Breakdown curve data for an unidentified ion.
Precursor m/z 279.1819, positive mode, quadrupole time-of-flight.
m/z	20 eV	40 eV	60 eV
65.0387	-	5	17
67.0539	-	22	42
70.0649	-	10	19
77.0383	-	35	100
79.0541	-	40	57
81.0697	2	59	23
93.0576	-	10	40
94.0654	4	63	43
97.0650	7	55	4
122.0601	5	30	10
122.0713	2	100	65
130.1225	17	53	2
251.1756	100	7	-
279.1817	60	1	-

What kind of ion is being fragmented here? [M+H]+. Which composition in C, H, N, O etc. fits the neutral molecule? C14H22N4O2. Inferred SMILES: CN(CC1CCCCO1)C(=O)C1CCc2[nH]nnc2C1. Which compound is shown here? N-methyl-N-[(oxan-2-yl)methyl]-4,5,6,7-tetrahydro-1H-1,2,3-benzotriazole-5-carboxamide.
